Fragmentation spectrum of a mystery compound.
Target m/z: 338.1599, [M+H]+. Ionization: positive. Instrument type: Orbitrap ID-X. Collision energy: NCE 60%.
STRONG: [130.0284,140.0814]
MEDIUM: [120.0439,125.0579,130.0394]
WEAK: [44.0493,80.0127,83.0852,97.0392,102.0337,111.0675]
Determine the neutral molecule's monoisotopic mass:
337.1539
Seeing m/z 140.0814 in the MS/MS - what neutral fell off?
C12H10N2O
Give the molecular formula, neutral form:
C18H19N5O2
Structure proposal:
CN(C)c1ccc(OC2CCN(C(=O)c3cccc(C#N)c3)C2)nn1
